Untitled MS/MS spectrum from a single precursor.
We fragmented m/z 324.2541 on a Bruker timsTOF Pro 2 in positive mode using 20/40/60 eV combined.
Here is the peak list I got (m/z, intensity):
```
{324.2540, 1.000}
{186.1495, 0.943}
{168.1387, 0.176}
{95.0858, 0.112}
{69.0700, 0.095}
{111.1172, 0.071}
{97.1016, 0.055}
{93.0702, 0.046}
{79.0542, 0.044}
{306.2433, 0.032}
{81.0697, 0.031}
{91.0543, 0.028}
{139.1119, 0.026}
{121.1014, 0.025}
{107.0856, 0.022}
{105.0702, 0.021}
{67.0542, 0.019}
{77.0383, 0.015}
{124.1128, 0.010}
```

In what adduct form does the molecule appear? [M+H]+. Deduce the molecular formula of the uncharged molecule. C19H33NO3. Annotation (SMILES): CC1CCCCC1CC(=O)N1CC2(CCOCC2)CCC1CO.
